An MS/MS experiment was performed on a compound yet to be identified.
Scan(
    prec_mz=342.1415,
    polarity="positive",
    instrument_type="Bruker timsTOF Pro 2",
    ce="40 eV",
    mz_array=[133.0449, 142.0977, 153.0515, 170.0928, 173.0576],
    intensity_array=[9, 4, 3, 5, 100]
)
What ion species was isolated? [M+H]+
Best-fit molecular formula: C16H18F3N3O2
Give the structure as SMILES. Cc1cc(C(F)(F)F)ccc1CN1CCN2C(=O)C(=O)NCC2C1
